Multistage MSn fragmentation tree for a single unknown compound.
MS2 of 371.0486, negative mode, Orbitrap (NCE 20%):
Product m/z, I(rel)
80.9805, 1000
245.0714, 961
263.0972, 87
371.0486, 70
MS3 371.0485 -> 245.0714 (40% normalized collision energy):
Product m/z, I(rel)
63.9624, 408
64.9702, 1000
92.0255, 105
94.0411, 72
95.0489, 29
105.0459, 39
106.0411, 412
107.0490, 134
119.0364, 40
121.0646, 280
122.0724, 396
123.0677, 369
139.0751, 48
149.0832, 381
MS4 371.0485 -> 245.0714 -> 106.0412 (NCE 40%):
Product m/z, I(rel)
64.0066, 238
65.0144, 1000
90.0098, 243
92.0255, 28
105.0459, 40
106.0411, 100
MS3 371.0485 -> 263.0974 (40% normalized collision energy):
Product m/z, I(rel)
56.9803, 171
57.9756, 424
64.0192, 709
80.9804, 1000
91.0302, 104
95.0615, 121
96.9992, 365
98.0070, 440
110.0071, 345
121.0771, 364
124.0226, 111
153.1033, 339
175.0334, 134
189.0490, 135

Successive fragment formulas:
C13H15N4O5S2- -(C5H2O2S)-> C8H13N4O3S- -(C3H9NO3S)-> C5H4N3-
{"adduct": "[M-H]-", "formula": "C13H16N4O5S2", "smiles": "COCCn1nnc2c1CCN(S(=O)(=O)c1cc(C(=O)O)cs1)C2"}
